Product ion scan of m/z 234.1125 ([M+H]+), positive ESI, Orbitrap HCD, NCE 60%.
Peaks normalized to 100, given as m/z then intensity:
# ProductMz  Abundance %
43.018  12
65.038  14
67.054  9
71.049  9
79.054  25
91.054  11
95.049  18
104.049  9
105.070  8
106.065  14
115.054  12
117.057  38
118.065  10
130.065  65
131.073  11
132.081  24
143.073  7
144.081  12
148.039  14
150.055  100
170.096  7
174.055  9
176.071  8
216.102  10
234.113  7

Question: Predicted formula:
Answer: C13H15NO3
Question: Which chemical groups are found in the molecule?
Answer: carboxylic acid; aniline nitrogen; benzene ring; morpholine
Question: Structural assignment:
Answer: O=C(O)c1ccc(N2CC3CCC(C2)O3)cc1
